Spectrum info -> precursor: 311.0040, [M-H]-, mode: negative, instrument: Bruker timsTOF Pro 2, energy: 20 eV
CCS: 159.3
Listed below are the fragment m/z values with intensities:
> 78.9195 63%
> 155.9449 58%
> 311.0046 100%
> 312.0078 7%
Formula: C12H13BrN2O3
Diagnostic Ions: 78.9195 = bromide
Smiles: O=C(O)C1CCCCN1C(=O)c1ccncc1Br
